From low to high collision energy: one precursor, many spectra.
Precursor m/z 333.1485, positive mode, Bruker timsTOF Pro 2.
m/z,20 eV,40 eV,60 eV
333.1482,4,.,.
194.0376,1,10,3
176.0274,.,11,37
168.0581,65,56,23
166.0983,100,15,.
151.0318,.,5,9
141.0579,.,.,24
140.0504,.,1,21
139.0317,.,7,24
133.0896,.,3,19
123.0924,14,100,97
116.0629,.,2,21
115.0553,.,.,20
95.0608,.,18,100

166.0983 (C8H12N3O+) is most intense at low collision energy but is overtaken by 95.0608 (C5H7N2+) at high collision energy.
adduct: [M+H]+
fragments: 194.0376 C10H9ClNO+, 176.0274 C10H7ClN+, 168.0581 C9H11ClN+, 166.0983 C8H12N3O+, 141.0579 C10H7N+, 140.0504 C10H6N+, 139.0317 C8H8Cl+, 133.0896 C9H11N+
formula: C17H21ClN4O
smiles: Cc1cc(CC(C)NC(=O)N2CCc3ccc(Cl)cc3C2)n[nH]1
